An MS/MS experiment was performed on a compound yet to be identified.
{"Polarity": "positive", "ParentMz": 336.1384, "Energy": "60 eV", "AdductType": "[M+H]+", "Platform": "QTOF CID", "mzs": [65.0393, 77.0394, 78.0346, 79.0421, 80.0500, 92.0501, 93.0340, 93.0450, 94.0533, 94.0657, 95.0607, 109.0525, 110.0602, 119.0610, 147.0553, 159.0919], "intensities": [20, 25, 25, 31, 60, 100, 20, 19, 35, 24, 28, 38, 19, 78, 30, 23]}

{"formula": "C16H21N3O3S", "smiles": "CC(C)c1nc(COc2cccc(N=S3(=O)CCCC3)c2)no1"}
